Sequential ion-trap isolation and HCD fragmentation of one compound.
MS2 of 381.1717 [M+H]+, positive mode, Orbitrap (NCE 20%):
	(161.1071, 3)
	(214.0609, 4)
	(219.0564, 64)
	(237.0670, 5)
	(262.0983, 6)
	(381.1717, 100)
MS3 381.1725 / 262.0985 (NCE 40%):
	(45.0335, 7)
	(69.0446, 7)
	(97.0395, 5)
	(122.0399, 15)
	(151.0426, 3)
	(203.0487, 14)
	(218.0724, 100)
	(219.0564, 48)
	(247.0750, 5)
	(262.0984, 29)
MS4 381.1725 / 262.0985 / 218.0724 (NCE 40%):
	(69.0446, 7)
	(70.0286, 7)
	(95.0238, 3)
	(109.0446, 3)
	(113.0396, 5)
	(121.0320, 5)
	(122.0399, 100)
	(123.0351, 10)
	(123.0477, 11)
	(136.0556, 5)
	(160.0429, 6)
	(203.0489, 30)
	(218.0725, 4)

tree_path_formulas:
C21H22FN4O2+, minus C8H9N gives C13H13FN3O2+, minus C2H4O gives C11H9FN3O+
formula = C21H21FN4O2
smiles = COc1cn(-c2ccc(F)cc2)nc1C(=O)N1CCN(c2ccccc2)CC1
